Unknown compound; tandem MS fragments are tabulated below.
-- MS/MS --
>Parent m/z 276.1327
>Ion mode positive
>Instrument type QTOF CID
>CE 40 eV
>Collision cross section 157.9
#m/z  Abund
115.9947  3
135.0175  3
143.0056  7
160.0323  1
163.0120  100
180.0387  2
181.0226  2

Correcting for [M+H]+, the parent compound comes out at 276.1327 - 1.0073 = 275.1254 Da.
10 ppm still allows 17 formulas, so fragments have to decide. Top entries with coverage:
C14H20ClF2N +0.7 ppm, 93%
C12H16F3N3O +3.2 ppm, 98%
C10H21N5S2 +5.8 ppm, 89%
m/z 135.0175 fits C12H16F3N3O (as C4H2F3N2+) and rules out C14H20ClF2N.
Final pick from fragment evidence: C12H16F3N3O, at +3.2 ppm, RDBE 5.
Can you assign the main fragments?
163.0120 C5H2F3N2O+, loss of C7H15N
143.0056 C5HF2N2O+, loss of C7H16FN
135.0175 C4H2F3N2+, loss of C8H15NO
Fragment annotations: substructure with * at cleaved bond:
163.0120 *C(=O)c1nc[nH]c1C(F)(F)F
135.0175 *c1nc[nH]c1C(F)(F)F
Final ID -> CC1(C)CCC(NC(=O)c2nc[nH]c2C(F)(F)F)C1 | C12H16F3N3O
